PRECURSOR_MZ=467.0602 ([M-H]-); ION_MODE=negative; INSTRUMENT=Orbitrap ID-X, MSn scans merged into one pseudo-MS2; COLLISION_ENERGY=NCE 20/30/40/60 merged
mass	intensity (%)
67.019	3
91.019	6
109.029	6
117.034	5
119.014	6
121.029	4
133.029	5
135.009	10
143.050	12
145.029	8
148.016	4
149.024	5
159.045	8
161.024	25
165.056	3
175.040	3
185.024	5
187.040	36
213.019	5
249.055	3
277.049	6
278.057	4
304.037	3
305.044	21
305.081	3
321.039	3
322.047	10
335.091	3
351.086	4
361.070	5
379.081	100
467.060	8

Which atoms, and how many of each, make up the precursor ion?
C23H15O11-
Major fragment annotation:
379.081 C21H15O7-, 187.040 C11H7O3-, 161.024 C9H5O3-
Label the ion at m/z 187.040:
C11H7O3-
What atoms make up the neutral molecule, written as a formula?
C23H16O11
Write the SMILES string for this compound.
O=C(O)c1cc(=O)c2c(OCC(O)COc3cccc4oc(C(=O)O)cc(=O)c34)cccc2o1
Can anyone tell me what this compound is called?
cromolyn
